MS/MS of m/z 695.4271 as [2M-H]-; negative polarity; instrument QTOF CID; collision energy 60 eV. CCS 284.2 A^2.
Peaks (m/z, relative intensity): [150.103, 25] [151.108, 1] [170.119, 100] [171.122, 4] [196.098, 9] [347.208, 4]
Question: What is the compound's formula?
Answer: C18H28N4O3
Question: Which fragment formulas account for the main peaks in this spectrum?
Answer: 347.208 C18H27N4O3-, 196.098 C10H14NO3-, 170.119 C9H16NO2-, 150.103 C8H12N3-
Question: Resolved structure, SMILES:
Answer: CC(C)Cc1ncc(NC(=O)NC(C)C2CC(C(=O)O)C2(C)C)cn1
